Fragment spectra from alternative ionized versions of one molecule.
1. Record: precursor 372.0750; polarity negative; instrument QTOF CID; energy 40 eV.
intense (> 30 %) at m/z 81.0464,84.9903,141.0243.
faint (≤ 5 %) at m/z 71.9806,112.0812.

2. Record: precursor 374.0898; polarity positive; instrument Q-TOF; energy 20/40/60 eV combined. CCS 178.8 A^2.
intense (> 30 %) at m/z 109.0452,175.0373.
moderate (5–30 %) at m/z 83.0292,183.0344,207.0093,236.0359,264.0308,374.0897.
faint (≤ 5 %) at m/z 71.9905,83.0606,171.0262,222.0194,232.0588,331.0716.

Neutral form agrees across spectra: 373.0823 from 372.0750 as [M-H]-, 373.0825 from 374.0898 as [M+H]+.
Anyone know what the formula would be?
C14H14F3N5O2S
Annotate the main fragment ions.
from the [M+H]+ precursor, 264.0308 C10H9F3NO2S+; 175.0373 C8H6F3O+
2D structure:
O=C(CSc1nnnn1C1CC1)NCc1ccccc1OC(F)(F)F
Name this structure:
2-[(1-cyclopropyl-1H-1,2,3,4-tetrazol-5-yl)sulfanyl]-N-{[2-(trifluoromethoxy)phenyl]methyl}acetamide
